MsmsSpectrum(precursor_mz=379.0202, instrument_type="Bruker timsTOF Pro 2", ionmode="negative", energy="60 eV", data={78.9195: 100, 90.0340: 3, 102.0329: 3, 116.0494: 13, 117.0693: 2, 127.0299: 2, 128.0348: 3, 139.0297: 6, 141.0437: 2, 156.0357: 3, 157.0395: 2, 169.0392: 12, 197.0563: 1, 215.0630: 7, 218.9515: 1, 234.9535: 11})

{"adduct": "[M-H]-", "neutral_mass": "380.0273", "formula": "C18H13BrN4O", "precursor_ion": "C18H12BrN4O-", "fragments": "169.0392 C10H5N2O-, 139.0297 C9H3N2-, 116.0494 C8H6N-, 78.9195 Br-", "groups": "amide; nitrile; benzene ring; pyrazole; aryl bromide", "smiles": "Cc1cc(C#N)ccc1C(=O)Nc1cnn(-c2ccccc2Br)c1", "name": "N-[1-(2-bromophenyl)-1H-pyrazol-4-yl]-4-cyano-2-methylbenzamide"}
